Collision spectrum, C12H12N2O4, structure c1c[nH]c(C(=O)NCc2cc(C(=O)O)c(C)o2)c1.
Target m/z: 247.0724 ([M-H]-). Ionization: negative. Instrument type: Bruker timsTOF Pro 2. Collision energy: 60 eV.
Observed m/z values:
strong (>30%): 81.022
medium (5-30%): 110.061 66.036 91.029
weak (<5%): 92.049 94.029
CCS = 167.8
